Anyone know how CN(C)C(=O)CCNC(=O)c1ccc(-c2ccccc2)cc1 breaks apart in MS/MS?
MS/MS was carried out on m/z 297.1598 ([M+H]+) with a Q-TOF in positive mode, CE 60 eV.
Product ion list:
mz 127.0550 intensity 6
mz 151.0544 intensity 15
mz 152.0626 intensity 100
mz 153.0699 intensity 51
mz 181.0658 intensity 10
CCS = 178.2
